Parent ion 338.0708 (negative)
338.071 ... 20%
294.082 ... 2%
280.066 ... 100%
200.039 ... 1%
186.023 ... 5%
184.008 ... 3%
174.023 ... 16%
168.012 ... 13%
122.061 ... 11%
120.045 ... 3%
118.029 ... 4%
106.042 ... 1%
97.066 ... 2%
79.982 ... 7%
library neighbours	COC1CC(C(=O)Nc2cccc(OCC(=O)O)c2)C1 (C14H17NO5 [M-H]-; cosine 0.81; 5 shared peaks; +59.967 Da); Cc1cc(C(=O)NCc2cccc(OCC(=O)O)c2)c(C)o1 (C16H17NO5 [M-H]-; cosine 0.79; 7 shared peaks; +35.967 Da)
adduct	[M-H]-
neutral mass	339.0777
candidate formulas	C15H17NO6S (+1.2 ppm), C16H10FN5O3 (+3.9 ppm), C11H17NO11 (-6.1 ppm); 89 CHNOPSFCl formulas within 10 ppm
formula	C15H17NO6S
precursor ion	C15H16NO6S-
rdbe	8
groups	carboxylic acid; sulfonamide; benzene ring; furan
smiles	Cc1cc(S(=O)(=O)NCc2cccc(OCC(=O)O)c2)c(C)o1
instrument	Bruker timsTOF Pro 2
collision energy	stepped 20/40/60 eV
ccs	170.7
